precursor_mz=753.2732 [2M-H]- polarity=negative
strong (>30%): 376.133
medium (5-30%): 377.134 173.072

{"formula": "C18H23N3O4S", "precursor_ion": "C36H45N6O8S2-", "groups": "amide, sulfone, methoxy, benzene ring, pyrazole", "smiles": "COc1cccc(-c2cc(C(=O)NC3CCC(S(C)(=O)=O)CC3)[nH]n2)c1", "instrument": "Bruker timsTOF Pro 2", "collision_energy": "20/40/60 eV combined", "ccs": "276.0"}
